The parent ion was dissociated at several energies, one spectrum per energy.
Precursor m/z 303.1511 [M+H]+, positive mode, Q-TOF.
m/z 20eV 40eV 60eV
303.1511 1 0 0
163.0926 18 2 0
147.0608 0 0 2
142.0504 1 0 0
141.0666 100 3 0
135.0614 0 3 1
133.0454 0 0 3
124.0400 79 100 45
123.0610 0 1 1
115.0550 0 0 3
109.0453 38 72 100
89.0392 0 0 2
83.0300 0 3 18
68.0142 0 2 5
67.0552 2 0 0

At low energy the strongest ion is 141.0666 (C6H9N2O2+), but at high energy 109.0453 (C7H6F+) outgrows it.
Molecular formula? C17H19FN2O2
Candidate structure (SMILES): CCc1ocnc1C(=O)NC1(Cc2cccc(F)c2)CCC1
